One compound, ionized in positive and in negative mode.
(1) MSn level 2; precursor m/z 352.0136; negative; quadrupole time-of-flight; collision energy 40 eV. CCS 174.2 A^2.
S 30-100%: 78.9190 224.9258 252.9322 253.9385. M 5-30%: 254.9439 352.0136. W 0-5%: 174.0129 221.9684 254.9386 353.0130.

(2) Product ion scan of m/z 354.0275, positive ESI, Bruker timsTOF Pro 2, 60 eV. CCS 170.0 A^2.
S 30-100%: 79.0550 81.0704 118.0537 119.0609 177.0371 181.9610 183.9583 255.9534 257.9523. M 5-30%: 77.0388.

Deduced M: 353.0209 from 352.0136 as [M-H]-; 353.0202 from 354.0275 as [M+H]+.
Proposed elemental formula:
C14H16BrN3OS
Propose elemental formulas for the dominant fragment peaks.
from the [M+H]+ precursor, 255.9534 C8H7BrN3S+; 81.0704 C6H9+; 79.0550 C6H7+; 77.0388 C6H5+
Enter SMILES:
Brc1ccccc1-c1nnc(SCC2CCCCO2)[nH]1
Name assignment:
3-(2-bromophenyl)-5-{[(oxan-2-yl)methyl]sulfanyl}-4H-1,2,4-triazole
